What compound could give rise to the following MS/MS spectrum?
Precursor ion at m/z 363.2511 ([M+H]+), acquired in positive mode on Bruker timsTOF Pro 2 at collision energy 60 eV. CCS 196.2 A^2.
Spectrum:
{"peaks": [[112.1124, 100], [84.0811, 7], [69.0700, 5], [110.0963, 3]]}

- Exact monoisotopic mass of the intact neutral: 362.2430
- Determine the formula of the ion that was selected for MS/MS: C18H31N6O2+
- Do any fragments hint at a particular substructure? 84.0811 = tetrahydropyridinium (piperidine type)
- Elemental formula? C18H30N6O2
- Can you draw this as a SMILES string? CCN1CCCN(C(=O)Nc2cnn(CCN3CCCCC3)c2)CC1=O
